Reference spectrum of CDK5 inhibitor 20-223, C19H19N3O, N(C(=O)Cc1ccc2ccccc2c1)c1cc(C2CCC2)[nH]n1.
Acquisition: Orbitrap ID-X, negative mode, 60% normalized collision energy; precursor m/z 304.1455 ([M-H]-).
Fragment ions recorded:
[108.0564,13%] "C5H6N3-", [134.0357,100%] "C6H4N3O-", [141.0707,38%] "C11H9-", [162.0671,10%] "C8H8N3O-", [167.0500,10%] "C12H7O-".
